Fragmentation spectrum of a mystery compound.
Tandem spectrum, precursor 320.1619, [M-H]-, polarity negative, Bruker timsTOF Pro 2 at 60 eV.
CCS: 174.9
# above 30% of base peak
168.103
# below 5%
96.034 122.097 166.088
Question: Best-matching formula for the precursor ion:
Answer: C16H22N3O4-
Question: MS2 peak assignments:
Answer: 168.103 C9H14NO2-; 122.097 C8H12N-
Question: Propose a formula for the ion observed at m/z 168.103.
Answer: C9H14NO2-
Question: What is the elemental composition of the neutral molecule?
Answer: C16H23N3O4
Question: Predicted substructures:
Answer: carboxylic acid; amide; tertiary amine; pyrrolidine
Question: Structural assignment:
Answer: Cc1cc(NC(=O)CCN2C(C(=O)O)CC3CCCCC32)no1
